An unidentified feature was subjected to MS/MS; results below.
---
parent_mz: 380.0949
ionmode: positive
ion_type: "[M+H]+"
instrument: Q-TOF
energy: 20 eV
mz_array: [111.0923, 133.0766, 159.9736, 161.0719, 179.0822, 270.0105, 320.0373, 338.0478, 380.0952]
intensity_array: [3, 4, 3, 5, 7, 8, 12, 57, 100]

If [M+H]+ is correct, the neutral compound is 380.0949 - 1.0073 = 379.0876 Da.
Elemental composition C16H18ClN5O2S (+1.7 ppm, RDBE 10), picked from 139 formulas within 10 ppm.
Sub-formulas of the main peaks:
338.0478 C13H13ClN5O2S+, loss of propene (C3H6)
320.0373 C13H11ClN5OS+, loss of C3H8O
270.0105 C10H9ClN3O2S+, loss of C6H10N2
133.0766 C8H9N2+, loss of C8H10ClN3O2S
Annotation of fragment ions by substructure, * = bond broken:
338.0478 *n1nccc1C1OCCCC1c1nc(-c2ncsc2Cl)no1
320.0373 *C(c1nc(-c2ncsc2Cl)no1)C(*)c1ccnn1C(C)C
270.0105 *C1OCCCC1c1nc(-c2ncsc2Cl)no1
The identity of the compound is CC(C)n1nccc1C1OCCCC1c1nc(-c2ncsc2Cl)no1, formula C16H18ClN5O2S.
